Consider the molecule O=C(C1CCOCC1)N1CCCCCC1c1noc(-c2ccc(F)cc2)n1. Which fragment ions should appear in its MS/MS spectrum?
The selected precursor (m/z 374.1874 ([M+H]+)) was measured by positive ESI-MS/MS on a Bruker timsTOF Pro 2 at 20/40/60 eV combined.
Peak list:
374.1880; 78
262.1356; 92
210.1493; 12
123.0246; 6
98.0971; 100
85.0653; 8
